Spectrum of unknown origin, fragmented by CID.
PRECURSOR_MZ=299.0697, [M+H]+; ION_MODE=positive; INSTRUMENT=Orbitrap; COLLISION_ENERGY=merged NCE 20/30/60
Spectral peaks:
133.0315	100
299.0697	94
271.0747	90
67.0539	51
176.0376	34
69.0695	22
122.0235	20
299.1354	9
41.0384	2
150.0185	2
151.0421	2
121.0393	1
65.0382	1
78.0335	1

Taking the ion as [M+H]+, the neutral mass is 299.0697 - 1.0073 = 298.0624 Da.
The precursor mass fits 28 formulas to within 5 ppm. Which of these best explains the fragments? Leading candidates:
C12H14N2O5S +0.3 ppm, 100%
C10H8F2N6O3 -0.6 ppm, 100%
C10H16F2N2O2S2 +1.0 ppm, 93%
C7H15ClN6O3S +3.1 ppm, 93%
C9H15FN2O6S -3.6 ppm, 93%
Coverage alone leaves C12H14N2O5S and C10H8F2N6O3 tied. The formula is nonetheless C12H14N2O5S (+0.3 ppm, RDBE 7).
Fragment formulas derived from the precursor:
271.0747 C11H15N2O4S+, loss of carbon monoxide (CO)
176.0376 C6H10NO3S+, loss of C6H5NO2
133.0315 C5H9O2S+, loss of C7H6N2O3
122.0235 C6H4NO2+, loss of C6H11NO3S
69.0695 C5H9+, loss of C7H6N2O5S
67.0539 C5H7+, loss of C7H8N2O5S
Substructures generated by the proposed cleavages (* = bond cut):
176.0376 *C(=O)NC1CCCS(=O)(=O)C1
133.0315 *C1CCCS(=O)(=O)C1
122.0235 *c1ccc(C(=O)O)nc1
Confirmed: O=C(NC1CCCS(=O)(=O)C1)c1ccc(C(=O)O)nc1 (C12H14N2O5S).
